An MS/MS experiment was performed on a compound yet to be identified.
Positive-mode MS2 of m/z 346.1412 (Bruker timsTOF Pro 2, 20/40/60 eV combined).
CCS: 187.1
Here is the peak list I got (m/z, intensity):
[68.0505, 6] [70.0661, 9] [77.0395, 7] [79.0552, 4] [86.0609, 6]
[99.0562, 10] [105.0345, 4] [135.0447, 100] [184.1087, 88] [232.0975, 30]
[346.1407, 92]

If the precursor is [M+H]+, then M = 346.1412 - 1.0073 = 345.1339 Da.
Neutral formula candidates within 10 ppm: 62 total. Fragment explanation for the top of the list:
C14H20FN3O6 +0.9 ppm, 100%
C10H19N9O3S +2.2 ppm, 100%
C17H19N3O5 +4.2 ppm, 100%
Tied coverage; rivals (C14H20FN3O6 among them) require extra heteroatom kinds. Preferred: C17H19N3O5, +4.2 ppm, RDBE 10.
Given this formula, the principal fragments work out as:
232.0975 C13H14NO3+, loss of C4H6N2O2
184.1087 C8H14N3O2+, loss of C9H6O3
135.0447 C8H7O2+, loss of C9H13N3O3; methylenedioxybenzyl or methoxybenzoyl
99.0562 C4H7N2O+, loss of C13H13NO4
70.0661 C4H8N+, loss of C13H12N2O5; pyrrolinium (proline/pyrrolidine immonium)
Matched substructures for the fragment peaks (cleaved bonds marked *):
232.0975 *C1CN(C(=O)Cc2ccc3c(c2)OCO3)CC1*
184.1087 *N1CC(O)C(Oc2cnn(C)c2)C1
135.0447 *Cc1ccc2c(c1)OCO2
99.0562 *Oc1cnn(C)c1
The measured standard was 2-(1,3-dioxaindan-5-yl)-1-[(3R,4R)-3-hydroxy-4-[(1-methyl-1H-pyrazol-4-yl)oxy]pyrrolidin-1-yl]ethan-1-one (C17H19N3O5), SMILES c12ccc(CC(=O)N3CC(O)C(Oc4cnn(C)c4)C3)cc1OCO2.
